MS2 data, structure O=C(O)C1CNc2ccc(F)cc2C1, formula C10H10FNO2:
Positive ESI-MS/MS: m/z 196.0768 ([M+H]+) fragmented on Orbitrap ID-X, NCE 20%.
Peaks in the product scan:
116.005, 5; 150.071, 100; 178.066, 93; 196.077, 36
